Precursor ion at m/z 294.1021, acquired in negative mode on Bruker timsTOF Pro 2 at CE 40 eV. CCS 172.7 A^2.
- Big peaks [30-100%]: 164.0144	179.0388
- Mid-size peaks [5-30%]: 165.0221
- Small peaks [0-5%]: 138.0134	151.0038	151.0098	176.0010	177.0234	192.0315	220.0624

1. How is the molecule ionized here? [M-H]-
2. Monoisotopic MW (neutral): 295.1088
3. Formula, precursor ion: C14H17ClN3O2-
4. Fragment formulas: 179.0388 C9H8ClN2-; 165.0221 C8H6ClN2-
5. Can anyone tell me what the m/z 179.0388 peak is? C9H8ClN2-
6. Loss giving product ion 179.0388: C5H9NO2
7. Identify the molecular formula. C14H18ClN3O2
8. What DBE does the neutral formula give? 7
9. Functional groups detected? carboxylic acid; tertiary amine; benzene ring; imidazole; aryl chloride
10. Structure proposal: CCCN(CC(=O)O)Cc1nc2cc(Cl)ccc2n1C
